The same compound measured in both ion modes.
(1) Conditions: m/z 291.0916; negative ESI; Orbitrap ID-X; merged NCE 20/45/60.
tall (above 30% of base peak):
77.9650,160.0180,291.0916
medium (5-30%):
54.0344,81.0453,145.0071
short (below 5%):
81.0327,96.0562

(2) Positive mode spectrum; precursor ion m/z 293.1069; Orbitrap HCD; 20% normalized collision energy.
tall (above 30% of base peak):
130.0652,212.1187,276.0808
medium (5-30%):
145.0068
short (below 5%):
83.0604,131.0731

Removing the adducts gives 292.0989 from 291.0916 as [M-H]-; 292.0996 from 293.1069 as [M+H]+.
formula: C13H16N4O2S
fragments: from the [M-H]- precursor, 160.0180 C4H6N3O2S-, 145.0071 C4H5N2O2S-, 81.0453 C4H5N2-, 77.9650 NO2S-, 54.0344 C3H4N-
smiles: Cn1nccc1S(=O)(=O)NC1Cc2ccccc2C1N
